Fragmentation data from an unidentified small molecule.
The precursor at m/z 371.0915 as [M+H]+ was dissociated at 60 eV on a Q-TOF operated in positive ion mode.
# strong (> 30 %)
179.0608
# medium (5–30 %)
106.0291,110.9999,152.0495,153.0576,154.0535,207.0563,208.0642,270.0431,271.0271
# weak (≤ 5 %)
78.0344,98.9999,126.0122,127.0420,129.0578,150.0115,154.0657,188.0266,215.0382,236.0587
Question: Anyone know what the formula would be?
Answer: C18H15ClN4O3
Question: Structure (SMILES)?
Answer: O=C1CN(C(=O)c2cc(-c3ccco3)n(-c3cccc(Cl)c3)n2)CCN1
